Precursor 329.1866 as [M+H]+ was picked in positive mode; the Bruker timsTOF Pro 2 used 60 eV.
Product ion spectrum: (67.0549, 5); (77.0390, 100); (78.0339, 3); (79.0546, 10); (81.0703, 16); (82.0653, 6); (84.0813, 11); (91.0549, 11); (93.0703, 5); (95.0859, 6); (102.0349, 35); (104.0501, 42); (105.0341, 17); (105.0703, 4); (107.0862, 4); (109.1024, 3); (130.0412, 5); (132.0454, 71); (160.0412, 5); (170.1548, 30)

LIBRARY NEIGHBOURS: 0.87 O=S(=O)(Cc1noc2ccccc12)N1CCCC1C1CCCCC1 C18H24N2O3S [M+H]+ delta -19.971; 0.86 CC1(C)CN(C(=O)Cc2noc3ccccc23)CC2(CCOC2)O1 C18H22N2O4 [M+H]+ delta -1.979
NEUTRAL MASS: 328.1787
FORMULA: C19H24N2O3
FRAGMENTS: 170.1548 C10H20NO+, 132.0454 C8H6NO+, 105.0341 C7H5O+, 104.0501 C7H6N+, 102.0349 C7H4N+, 84.0813 C5H10N+, 81.0703 C6H9+, 77.0390 C6H5+
SMILES: O=C(Cc1noc2ccccc12)N1CCC(C2CCOCC2)CC1
NAME: 2-(1,2-benzoxazol-3-yl)-1-[4-(oxan-4-yl)piperidin-1-yl]ethan-1-one
